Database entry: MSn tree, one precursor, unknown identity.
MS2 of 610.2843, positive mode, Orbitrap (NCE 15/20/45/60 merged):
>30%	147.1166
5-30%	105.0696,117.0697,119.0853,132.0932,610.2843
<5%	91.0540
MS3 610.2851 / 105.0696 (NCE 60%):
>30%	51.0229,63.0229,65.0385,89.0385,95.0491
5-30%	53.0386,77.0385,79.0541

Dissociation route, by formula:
C35H40N5O3S+, minus C27H31N5O3S gives C8H9+
How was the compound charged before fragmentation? [M+H]+
Formula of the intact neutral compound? C35H39N5O3S
Structure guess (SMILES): CCn1c(CCCc2ccc(-c3ccc(NS(=O)(=O)c4ccccc4)cn3)cc2)nn(Cc2ccc(C(C)(C)C)cc2)c1=O
